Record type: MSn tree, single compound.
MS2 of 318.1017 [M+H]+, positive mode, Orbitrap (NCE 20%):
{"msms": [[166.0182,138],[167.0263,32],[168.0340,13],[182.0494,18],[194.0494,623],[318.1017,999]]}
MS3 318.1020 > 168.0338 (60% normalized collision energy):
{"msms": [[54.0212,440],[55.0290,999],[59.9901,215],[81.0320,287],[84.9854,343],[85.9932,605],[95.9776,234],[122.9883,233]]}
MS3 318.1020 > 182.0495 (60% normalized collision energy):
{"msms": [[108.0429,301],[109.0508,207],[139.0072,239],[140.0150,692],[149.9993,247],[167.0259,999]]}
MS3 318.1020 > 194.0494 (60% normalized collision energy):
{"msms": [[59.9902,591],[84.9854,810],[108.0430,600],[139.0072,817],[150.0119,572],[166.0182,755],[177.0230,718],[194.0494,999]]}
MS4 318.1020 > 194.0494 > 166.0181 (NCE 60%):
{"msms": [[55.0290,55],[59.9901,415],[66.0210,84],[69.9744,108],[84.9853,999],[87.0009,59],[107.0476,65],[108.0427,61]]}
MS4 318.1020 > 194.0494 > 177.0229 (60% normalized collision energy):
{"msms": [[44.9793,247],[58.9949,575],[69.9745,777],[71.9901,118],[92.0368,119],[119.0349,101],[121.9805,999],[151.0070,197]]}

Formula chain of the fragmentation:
C14H16N5O2S+ -(C9H10O2)-> C5H6N5S+
C14H16N5O2S+ -(C8H8O2)-> C6H8N5S+
C14H16N5O2S+ -(C7H8O2)-> C7H8N5S+ -(C2H4)-> C5H4N5S+
C14H16N5O2S+ -(C7H8O2)-> C7H8N5S+ -(H3N)-> C7H5N4S+
Question: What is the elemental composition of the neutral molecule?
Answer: C14H15N5O2S
Question: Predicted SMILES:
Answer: C(COc1ccccc1OC)Sc1nc2ncnc(N)c2[nH]1
